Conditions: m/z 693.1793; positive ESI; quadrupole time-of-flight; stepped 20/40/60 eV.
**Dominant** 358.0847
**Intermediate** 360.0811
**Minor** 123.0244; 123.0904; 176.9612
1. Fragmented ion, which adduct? [2M+Na]+
2. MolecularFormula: C14H22ClNO4S
3. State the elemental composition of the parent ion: C28H44Cl2N2NaO8S2+
4. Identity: 2-chloro-N-(1,4-dihydroxy-5,5-dimethylhexan-2-yl)benzene-1-sulfonamide
5. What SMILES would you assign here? CC(C)(C)C(O)CC(CO)NS(=O)(=O)c1ccccc1Cl
